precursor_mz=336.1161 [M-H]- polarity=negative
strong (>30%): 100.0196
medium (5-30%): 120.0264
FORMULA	C19H16FN3O2
GROUPS	amide; lactam; nitrile; benzene ring; aryl fluoride
SMILES	c1(C2NC(=O)CCC2NC(=O)c2cc(C#N)ccc2F)ccccc1
NAME	rac-5-cyano-2-fluoro-N-[(2R,3S)-6-oxo-2-phenylpiperidin-3-yl]benzamide
INSTRUMENT	Bruker timsTOF Pro 2
COLLISION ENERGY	60 eV
CCS	180.9
